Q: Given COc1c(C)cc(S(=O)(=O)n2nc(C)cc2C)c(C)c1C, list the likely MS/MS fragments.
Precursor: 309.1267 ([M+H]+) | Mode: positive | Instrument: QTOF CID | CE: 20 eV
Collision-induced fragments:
**ABUNDANT (>30%)** 149.097 [C10H13O+], 213.059 [C10H13O3S+]
**LESS ABUNDANT (5-30%)** 119.087 [C9H11+], 121.102 [C9H13+], 131.086 [C10H11+], 165.092, 309.128 [C15H21N2O3S+]
**LOW ABUNDANCE (<5%)** 93.071, 105.071 [C8H9+], 177.103
CCS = 168.5
